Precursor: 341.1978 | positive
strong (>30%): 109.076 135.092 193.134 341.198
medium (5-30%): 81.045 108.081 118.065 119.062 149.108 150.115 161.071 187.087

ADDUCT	[M+H]+
CANDIDATE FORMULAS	C16H33FO2S2 (-0.2 ppm), C14H27F3N4S (-1.0 ppm), C19H24N4O2 (+1.8 ppm); 37 CHNOPSFCl formulas within 10 ppm
FORMULA	C19H24N4O2
SMILES	CCn1nccc1C1OCCCC1CNc1ccc2nc(C)oc2c1
INSTRUMENT	Bruker timsTOF Pro 2
COLLISION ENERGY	stepped 20/40/60 eV
CCS	185.4
